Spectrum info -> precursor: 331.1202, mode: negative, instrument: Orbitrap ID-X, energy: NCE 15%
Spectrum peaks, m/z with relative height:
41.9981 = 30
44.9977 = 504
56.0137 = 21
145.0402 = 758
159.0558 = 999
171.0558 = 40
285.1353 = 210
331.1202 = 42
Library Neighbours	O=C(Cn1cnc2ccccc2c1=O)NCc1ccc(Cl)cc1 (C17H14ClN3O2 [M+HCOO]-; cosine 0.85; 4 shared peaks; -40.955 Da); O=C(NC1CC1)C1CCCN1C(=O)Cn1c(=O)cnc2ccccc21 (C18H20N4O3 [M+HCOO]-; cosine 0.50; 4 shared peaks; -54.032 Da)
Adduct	[M-H]-
Formula	C19H16N4O2
Groups	amide; nitrile; benzene ring
Smiles	CC(Cc1nc(-c2ccccc2)no1)NC(=O)c1cccc(C#N)c1
